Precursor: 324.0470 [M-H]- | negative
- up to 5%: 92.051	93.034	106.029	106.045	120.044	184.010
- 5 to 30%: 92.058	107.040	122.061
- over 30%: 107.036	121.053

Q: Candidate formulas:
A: C15H16ClNO3S (+1.0 ppm), C9H12FN3O9 (-4.6 ppm), C13H13ClFN5S (-6.6 ppm), C11H20NO4PS2 (-8.8 ppm), C12H15F3NO2PS (+9.1 ppm); 84 CHNOPSFCl formulas within 10 ppm
Q: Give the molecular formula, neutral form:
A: C15H16ClNO3S
Q: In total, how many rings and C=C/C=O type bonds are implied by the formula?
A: 8
Q: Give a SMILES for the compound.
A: CC(c1ccc(Cl)cc1)S(=O)(=O)Cc1ccn(C)c(=O)c1
Q: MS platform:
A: Bruker timsTOF Pro 2
Q: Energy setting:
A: 60 eV
Q: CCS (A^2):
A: 171.8
